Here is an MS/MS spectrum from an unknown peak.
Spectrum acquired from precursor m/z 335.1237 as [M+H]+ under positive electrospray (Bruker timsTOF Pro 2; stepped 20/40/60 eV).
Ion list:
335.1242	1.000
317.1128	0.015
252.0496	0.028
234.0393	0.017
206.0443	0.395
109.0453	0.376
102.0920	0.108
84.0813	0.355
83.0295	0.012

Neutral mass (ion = [M+H]+): 335.1237 - 1.0073 = 334.1164 Da.
Formula: C17H19FN2O2S, +3.9 ppm, RDBE 9 (one of 76 candidates at 10 ppm).
Subformula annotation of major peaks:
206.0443 C11H9FNS+, loss of C6H11NO2
109.0453 C7H6F+, loss of C10H14N2O2S; fluorobenzyl
102.0920 C5H12NO+, loss of C12H8FNOS
84.0813 C5H10N+, loss of C12H10FNO2S; tetrahydropyridinium (piperidine type)
Substructure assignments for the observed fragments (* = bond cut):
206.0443 *Cc1csc(Cc2ccc(F)cc2)n1
109.0453 *Cc1ccc(F)cc1
102.0920 *N1CCCC(O)C1
84.0813 *C1CCCN(*)C1
Annotated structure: 2-{2-[(4-fluorophenyl)methyl]-1,3-thiazol-4-yl}-1-[(3S)-3-hydroxypiperidin-1-yl]ethan-1-one (C17H19FN2O2S), O=C(Cc1csc(Cc2ccc(F)cc2)n1)N1CCCC(O)C1
